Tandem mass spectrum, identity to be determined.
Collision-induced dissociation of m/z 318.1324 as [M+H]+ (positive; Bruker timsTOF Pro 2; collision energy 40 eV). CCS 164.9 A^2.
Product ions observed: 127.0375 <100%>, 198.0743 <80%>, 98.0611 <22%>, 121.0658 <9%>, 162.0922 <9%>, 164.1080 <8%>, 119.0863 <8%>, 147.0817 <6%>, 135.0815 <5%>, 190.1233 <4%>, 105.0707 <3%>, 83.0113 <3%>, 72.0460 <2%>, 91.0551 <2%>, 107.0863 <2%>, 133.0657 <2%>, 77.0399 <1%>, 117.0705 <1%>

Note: [M+H]+ assumed; M = 318.1324 - 1.0073 = 317.1251 Da.
formula_candidates=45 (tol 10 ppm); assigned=C15H18F3NO3; error=+3.9 ppm; rdbe=6
Main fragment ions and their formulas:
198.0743 C7H11F3NO2+, loss of C8H8O
127.0375 C4H6F3O+, loss of C11H13NO2
98.0611 C5H8NO+, loss of C10H11F3O2
Substructures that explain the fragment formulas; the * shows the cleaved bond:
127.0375 *C(C)OCC(F)(F)F
All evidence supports C15H18F3NO3 with the connectivity Cc1ccc2c(c1)CN(C(=O)C(C)OCC(F)(F)F)CCO2.
Isomers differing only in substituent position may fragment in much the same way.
